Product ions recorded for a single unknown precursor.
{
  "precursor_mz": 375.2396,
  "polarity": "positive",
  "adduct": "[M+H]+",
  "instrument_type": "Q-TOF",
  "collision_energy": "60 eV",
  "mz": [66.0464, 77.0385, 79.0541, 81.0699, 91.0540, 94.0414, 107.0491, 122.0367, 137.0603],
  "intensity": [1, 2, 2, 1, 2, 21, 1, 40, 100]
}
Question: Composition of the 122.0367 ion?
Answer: C5H4N3O+
Question: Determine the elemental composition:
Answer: C20H30N4O3
Question: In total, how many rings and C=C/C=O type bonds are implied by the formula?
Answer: 8
Question: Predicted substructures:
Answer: methoxy, tertiary amine, benzene ring, piperazine
Question: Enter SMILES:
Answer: CCc1nc(CN2CCN(Cc3ccc(OC(C)C)c(OC)c3)CC2)no1
